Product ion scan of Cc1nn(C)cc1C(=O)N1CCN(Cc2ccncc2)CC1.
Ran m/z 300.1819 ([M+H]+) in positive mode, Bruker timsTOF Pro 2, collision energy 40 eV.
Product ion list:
- large (above 30% of base peak): 123.056 [C6H7N2O+]
- medium (5-30%): 80.051 [C5H6N+]
